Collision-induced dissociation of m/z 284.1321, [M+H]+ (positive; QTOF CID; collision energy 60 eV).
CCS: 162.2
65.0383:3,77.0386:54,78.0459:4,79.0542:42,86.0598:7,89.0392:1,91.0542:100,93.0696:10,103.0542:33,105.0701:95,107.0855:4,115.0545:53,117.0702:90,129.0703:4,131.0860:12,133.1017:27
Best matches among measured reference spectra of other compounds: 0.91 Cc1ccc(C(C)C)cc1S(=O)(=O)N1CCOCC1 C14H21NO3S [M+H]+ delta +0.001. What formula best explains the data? C14H21NO3S. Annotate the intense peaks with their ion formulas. 133.1017 C10H13+, 131.0860 C10H11+, 117.0702 C9H9+, 115.0545 C9H7+, 77.0386 C6H5+. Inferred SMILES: Cc1cc(S(=O)(=O)N2CCOCC2)c(C)c(C)c1C.
